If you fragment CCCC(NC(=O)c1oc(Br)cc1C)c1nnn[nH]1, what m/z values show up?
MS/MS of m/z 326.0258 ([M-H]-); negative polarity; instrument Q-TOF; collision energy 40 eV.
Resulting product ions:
strong (>30%): 78.918 [Br-] 95.061 201.952 [C6H5BrNO2-]
medium (5-30%): 107.037 [C4H3N4-] 123.068 [C5H7N4-] 123.072 166.071
Ion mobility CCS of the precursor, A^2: 173.0
